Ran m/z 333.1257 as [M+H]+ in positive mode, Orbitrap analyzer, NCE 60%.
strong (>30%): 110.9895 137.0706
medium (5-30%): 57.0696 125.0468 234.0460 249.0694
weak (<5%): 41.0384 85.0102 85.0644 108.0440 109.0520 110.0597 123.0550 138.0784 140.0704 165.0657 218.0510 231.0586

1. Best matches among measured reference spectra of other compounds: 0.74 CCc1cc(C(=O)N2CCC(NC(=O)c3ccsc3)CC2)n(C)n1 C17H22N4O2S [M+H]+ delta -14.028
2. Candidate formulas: C18H13FN6 (-0.4 ppm), C13H24F3O2PS (-0.7 ppm), C17H20N2O3S (-3.1 ppm), C8H19F2N6O4P (+3.2 ppm), C7H16ClF3N10 (-4.8 ppm); 37 CHNOPSFCl formulas within 5 ppm
3. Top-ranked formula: C17H20N2O3S
4. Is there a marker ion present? 57.0696 = butyl cation
5. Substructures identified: amide; methoxy; benzene ring; thiophene
6. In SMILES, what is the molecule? CCCCC(=O)Nc1ccc(NC(=O)c2cccs2)cc1OC
